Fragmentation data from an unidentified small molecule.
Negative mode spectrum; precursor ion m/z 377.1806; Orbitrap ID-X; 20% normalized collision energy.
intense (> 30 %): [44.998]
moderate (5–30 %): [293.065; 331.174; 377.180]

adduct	[M+HCOO]-
neutral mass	332.1835
fragments	331.174 C16H27O7-; 44.998 CHO2-
neutral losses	CH2O2 (formic acid from the adduct) to 331.174
formula	C16H28O7
rdbe	3
class	Organic oxygen compounds / Organooxygen compounds
groups	alcohol; glycoside
smiles	C1CC2CC(OC3OC(CO)C(O)C(O)C3O)C1(C)OC2(C)C
name	(1R,4S,6R)-1,3,3-Trimethyl-2-oxabicyclo[2.2.2]oct-6-yl beta-D-glucopyranoside
